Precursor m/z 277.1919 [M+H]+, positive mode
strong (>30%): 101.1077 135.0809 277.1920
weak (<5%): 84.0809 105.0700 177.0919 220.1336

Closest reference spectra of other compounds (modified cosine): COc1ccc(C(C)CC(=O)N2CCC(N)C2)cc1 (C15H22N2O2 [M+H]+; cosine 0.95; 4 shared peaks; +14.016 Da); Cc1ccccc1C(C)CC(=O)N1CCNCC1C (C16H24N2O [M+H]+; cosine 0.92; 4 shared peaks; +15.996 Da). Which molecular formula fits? C16H24N2O2. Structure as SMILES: COc1ccccc1C(C)CC(=O)N1CCNCC1C. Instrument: Bruker timsTOF Pro 2. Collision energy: 20 eV. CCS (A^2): 165.8.
